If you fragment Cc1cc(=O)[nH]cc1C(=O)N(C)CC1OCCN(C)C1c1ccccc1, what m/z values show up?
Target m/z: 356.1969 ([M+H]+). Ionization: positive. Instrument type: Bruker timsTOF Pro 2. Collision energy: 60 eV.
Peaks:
136.0398 100 C7H6NO2+
118.0291 4 C7H4NO+
108.0448 12 C6H6NO+
93.0339 2 C6H5O+
91.0545 3 C7H7+
81.0342 4 C5H5O+
80.0502 10 C5H6N+
68.0503 3 C4H6N+
